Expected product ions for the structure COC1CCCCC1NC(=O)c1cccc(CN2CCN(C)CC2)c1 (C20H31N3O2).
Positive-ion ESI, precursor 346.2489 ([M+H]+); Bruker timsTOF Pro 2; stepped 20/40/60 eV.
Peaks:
large (> 30 %): [91.0549,119.0500,346.2493]
medium (5–30 %): [98.0846,99.0921,111.0811,217.1337,314.2231]
small (≤ 5 %): [70.0656,136.0763,174.0920,214.1231]
Collision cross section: 195.5
